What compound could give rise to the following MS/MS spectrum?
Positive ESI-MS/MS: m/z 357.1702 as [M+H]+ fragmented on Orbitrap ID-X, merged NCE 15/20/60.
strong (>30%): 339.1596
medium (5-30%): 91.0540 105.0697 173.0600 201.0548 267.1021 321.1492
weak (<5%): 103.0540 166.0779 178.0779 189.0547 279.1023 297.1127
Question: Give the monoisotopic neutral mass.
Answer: 356.1624
Question: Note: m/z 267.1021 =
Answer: C17H15O3+
Question: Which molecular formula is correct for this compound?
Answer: C21H24O5
Question: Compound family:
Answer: Phenylpropanoids and polyketides / Stilbenes
Question: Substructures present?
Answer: carboxylic acid, alcohol, methoxy, benzene ring
Question: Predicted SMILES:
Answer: O(C)c1cc(CCc2ccccc2)c(C(=O)O)c2c1CC(C(C)(C)O)O2
